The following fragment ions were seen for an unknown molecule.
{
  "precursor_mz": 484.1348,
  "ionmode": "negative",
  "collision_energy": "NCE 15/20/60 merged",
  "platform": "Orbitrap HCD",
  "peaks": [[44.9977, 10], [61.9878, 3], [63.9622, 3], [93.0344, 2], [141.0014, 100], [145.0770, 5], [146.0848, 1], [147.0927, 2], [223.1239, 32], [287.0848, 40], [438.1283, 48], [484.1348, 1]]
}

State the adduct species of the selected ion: [M+HCOO]-. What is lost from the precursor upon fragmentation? CH2O2 (formic acid from the adduct) to 438.1283. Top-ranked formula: C23H22FN3O3S. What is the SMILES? O=C(NCc1ccc(F)cc1)Nc1ccc2c(c1)N(S(=O)(=O)c1ccccc1)CCC2.
